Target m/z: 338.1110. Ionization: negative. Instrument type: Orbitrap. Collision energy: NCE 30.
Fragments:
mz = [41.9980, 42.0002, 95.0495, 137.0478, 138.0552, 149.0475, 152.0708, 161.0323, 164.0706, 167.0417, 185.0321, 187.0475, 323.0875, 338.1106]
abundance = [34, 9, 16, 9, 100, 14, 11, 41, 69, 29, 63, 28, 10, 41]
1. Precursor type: [M-H]-
2. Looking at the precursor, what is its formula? C16H15F3N3O2-
3. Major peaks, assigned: 185.0321 C8H4F3N2-; 164.0706 C9H10NO2-; 161.0323 C6H4F3N2-; 138.0552 C7H8NO2-; 41.9980 CNO-
4. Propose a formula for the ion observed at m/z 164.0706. C9H10NO2-
5. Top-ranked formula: C16H16F3N3O2
6. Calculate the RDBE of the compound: 9
7. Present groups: amide, aniline nitrogen, pyridine, furan, trifluoromethyl
8. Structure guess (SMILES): Cc1cc(C(=O)NC2CN(c3cc(C(F)(F)F)ccn3)C2)c(C)o1
